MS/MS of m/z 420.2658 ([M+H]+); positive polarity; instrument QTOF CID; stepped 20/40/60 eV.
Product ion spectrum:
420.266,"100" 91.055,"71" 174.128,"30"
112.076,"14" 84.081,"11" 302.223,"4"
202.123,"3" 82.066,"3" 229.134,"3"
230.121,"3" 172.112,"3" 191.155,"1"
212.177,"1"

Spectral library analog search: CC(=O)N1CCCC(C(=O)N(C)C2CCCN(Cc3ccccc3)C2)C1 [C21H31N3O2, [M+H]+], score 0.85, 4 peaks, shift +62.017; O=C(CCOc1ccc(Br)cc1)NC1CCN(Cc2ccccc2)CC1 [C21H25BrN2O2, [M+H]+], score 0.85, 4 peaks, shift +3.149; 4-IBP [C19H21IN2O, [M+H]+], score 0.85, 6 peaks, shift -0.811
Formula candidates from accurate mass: C19H33N9S (+1.3 ppm), C26H33N3O2 (+3.0 ppm), C18H34F5N3O2 (+3.4 ppm), C15H33N9O5 (-4.6 ppm), C18H34FN5O5 (+9.8 ppm); 50 CHNOPSFCl formulas within 10 ppm
Candidate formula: C26H33N3O2
What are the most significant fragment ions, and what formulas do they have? 302.223 C18H28N3O+, 174.128 C12H16N+, 112.076 C6H10NO+, 91.055 C7H7+, 84.081 C5H10N+
Annotation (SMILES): O=C(NC1CCN(Cc2ccccc2)CC1)C1CCCN(C(=O)Cc2ccccc2)C1
